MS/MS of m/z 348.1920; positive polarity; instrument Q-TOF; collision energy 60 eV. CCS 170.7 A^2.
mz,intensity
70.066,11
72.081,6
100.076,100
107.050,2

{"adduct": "[M+H]+", "formula": "C18H25N3O4", "smiles": "O=C(Cc1ccccc1O)N1CCN(C(=O)CN2CCOCC2)CC1"}
